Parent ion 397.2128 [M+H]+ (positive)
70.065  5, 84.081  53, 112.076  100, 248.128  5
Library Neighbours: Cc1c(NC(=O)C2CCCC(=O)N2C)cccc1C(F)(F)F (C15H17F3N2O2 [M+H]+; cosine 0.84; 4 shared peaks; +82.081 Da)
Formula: C23H28N2O4
Precursor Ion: C23H29N2O4+
Fragments: 112.076 C6H10NO+; 84.081 C5H10N+; 70.065 C4H8N+
Smiles: COc1cc(CNC2c3ccccc3CC2O)ccc1OCC(=O)N1CCCC1
Instrument: Bruker timsTOF Pro 2
Collision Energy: 40 eV
Ccs: 193.8
